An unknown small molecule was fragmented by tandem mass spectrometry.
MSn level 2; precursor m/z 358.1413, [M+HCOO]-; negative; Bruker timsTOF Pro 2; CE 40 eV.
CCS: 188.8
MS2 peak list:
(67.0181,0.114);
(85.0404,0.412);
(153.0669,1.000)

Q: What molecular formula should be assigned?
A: C17H19N3O3
Q: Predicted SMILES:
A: O=C(NCCNC(=O)c1ccco1)NC1CCc2ccccc21
